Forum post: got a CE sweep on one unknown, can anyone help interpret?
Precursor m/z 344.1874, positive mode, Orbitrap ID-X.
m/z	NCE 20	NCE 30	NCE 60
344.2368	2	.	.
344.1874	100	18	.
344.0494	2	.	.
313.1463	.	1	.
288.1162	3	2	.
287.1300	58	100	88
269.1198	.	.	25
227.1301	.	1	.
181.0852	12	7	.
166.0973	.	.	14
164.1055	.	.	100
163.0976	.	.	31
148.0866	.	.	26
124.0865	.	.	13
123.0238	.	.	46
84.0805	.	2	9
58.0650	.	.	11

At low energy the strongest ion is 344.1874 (C18H23FN5O+), but at high energy 164.1055 (C8H12N4+) outgrows it.
adduct	[M+H]+
fragments	287.1300 C15H16FN4O+, 269.1198 C15H14FN4+, 164.1055 C8H12N4+, 163.0976 C8H11N4+, 148.0866 C8H10N3+, 124.0865 C6H10N3+, 123.0238 C7H4FO+, 58.0650 C3H8N+
formula	C18H22FN5O
smiles	Cc1nc(N2CCN(C)CC2)nc(C)c1NC(=O)c1cccc(F)c1
